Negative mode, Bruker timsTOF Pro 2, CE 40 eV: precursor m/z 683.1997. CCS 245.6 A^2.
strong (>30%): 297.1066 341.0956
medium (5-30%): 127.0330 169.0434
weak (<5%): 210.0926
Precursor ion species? [2M-H]-
Neutral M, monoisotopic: 342.1038
What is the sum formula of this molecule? C18H18N2O3S
Which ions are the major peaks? 297.1066 C17H17N2OS-, 169.0434 C7H9N2OS-, 127.0330 C5H7N2S-
Best-matching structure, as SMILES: O=C(O)c1csc(CCNC(=O)C2CC23CCc2ccccc23)n1
